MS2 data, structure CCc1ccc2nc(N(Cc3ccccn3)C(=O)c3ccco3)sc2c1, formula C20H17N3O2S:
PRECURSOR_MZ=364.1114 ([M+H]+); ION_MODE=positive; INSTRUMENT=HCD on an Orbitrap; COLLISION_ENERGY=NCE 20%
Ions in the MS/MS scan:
high (>30%) | 253.0794 [C15H13N2S+]; 364.1110 [C20H18N3O2S+]
mid (5-30%) | 95.0126 [C5H3O2+]; 185.0709 [C11H9N2O+]; 346.1004 [C20H16N3OS+]
low (<5%) | 296.0851 [C16H14N3OS+]
